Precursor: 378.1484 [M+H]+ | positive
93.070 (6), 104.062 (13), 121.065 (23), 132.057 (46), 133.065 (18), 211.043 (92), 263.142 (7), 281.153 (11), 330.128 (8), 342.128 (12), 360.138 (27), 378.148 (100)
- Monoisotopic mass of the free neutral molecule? 377.1409
- Give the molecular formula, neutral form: C18H23N3O4S
- Peak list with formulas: 360.138 C18H22N3O3S+; 211.043 C10H11O3S+; 133.065 C9H9O+; 132.057 C9H8O+; 104.062 C8H8+
- Functional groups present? amide; sulfone; benzene ring; pyrazole
- Structure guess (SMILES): CCc1ccc(S(C)(=O)=O)cc1C(=O)Nc1cc(C2CCOCC2)[nH]n1
- Which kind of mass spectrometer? Orbitrap ID-X
- CE: NCE 20/45/60 merged
